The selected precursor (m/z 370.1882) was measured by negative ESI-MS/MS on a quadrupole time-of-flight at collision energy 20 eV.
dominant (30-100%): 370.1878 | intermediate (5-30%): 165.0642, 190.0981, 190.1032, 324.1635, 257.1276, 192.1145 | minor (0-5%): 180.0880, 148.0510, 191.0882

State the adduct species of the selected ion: [M-H]-
What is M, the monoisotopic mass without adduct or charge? 371.1957
Parent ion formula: C19H24N5O3-
Note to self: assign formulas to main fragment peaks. 324.1635 C18H20N4O2-
Formula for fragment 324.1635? C18H20N4O2-
Precursor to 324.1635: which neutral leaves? CH4NO
What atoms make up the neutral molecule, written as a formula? C19H25N5O3
Which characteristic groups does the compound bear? amide; methoxy; pyridine; pyrrolidine
Resolved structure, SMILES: COc1cccc(CCC(=O)N2CCC(C3CC3)C2c2n[nH]c(=O)n2C)n1
